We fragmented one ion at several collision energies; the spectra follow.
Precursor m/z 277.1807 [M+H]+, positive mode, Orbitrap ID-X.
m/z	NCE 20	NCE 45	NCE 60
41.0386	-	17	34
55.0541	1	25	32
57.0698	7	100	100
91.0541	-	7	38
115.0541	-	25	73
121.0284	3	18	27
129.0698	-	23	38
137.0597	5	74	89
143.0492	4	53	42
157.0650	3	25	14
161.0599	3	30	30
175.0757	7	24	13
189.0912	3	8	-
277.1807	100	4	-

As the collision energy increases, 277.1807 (C17H25O3+) gives way to 57.0698 (C4H9+) as the dominant ion.
FORMULA: C17H24O3
SMILES: CCCCCCCC(=O)C=Cc1ccc(O)c(OC)c1
